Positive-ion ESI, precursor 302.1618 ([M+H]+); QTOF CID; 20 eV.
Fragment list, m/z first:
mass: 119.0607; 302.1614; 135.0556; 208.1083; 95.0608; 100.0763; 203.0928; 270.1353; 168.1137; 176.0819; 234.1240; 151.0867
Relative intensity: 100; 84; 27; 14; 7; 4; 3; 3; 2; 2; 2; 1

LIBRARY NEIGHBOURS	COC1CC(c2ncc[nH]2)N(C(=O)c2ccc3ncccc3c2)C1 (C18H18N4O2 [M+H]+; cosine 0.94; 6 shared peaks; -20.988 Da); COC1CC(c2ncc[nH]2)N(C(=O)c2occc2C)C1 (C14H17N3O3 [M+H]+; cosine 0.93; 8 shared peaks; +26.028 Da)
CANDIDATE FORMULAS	C7H21ClFN9O (+1.2 ppm), C15H19N5O2 (+2.2 ppm), C7H24ClN9S (-6.2 ppm), C12H23N5O2S (-9.0 ppm), C9H24ClN5O4 (+9.4 ppm); 22 CHNOPSFCl formulas within 10 ppm
FORMULA	C15H19N5O2
SMILES	c1c[nH]c(C2CC(OC)CN2C(=O)c2cnc(C)nc2C)n1
